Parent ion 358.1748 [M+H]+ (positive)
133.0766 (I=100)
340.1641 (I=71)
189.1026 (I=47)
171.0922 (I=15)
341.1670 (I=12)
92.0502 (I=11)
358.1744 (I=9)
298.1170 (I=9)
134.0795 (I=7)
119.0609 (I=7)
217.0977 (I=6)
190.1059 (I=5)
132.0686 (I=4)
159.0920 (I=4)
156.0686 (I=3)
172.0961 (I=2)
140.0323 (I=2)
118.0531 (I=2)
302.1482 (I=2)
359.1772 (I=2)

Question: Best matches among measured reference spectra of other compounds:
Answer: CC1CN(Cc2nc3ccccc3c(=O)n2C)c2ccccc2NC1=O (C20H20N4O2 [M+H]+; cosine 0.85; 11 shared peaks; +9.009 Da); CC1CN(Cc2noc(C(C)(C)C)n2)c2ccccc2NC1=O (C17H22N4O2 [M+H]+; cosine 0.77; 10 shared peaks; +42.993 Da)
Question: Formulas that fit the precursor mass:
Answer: C14H23F4N3O3 (-0.1 ppm), C12H20FN9O3 (+0.6 ppm), C17H22F3N3O2 (+3.1 ppm), C22H25ClFN (+4.4 ppm), C16H30ClF2NOS (-8.2 ppm); 53 CHNOPSFCl formulas within 10 ppm
Question: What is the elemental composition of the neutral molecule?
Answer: C17H22F3N3O2
Question: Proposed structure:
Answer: CC1CN(CC(=O)N(CC(F)(F)F)C(C)C)c2ccccc2NC1=O
Question: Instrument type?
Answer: Bruker timsTOF Pro 2
Question: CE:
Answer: stepped 20/40/60 eV
